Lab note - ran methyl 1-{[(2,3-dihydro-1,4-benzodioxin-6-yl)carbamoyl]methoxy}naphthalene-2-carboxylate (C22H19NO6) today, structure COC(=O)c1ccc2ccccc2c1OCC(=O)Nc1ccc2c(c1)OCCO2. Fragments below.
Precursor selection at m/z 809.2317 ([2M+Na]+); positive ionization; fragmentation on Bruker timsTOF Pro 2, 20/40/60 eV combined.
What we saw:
strong (>30%): 416.1108 [C22H19NNaO6+]
medium (5-30%): 224.0451 237.0526 [C13H10NaO3+]
weak (<5%): 384.0845 [C21H15NNaO5+]
